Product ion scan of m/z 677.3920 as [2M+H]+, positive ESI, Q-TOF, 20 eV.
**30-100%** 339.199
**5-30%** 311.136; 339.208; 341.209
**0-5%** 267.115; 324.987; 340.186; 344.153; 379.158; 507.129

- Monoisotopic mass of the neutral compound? 338.1930
- Formula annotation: C14H25F3N4O2
